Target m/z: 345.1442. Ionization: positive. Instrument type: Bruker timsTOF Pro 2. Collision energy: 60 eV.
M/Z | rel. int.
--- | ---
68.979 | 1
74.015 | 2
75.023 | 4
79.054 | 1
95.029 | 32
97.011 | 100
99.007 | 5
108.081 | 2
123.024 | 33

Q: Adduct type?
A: [M+H]+
Q: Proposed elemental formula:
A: C19H21FN2OS
Q: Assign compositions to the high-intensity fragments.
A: 123.024 C7H4FO+, 97.011 C5H5S+, 95.029 C6H4F+
Q: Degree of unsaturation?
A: 10
Q: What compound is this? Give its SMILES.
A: c1cc(F)ccc1C(=O)N(Cc1ccsc1)C1CC12CCNCC2
